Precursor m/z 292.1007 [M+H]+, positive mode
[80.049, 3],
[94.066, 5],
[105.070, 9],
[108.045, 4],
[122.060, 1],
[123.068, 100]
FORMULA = C15H17NO3S
PRECURSOR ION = C15H18NO3S+
FRAGMENTS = 123.068 C7H9NO+, 108.045 C6H6NO+, 105.070 C8H9+, 94.066 C6H8N+
SMILES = Cc1cccc(CS(=O)(=O)Cc2ccn(C)c(=O)c2)c1
INSTRUMENT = Bruker timsTOF Pro 2
COLLISION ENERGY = 40 eV
CCS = 168.8
